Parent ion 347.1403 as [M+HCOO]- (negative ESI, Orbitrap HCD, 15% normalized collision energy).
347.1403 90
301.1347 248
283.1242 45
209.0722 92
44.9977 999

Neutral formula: C17H19FN2O2. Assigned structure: O=C(NCc1ccc(F)cc1)NCC(O)Cc1ccccc1.
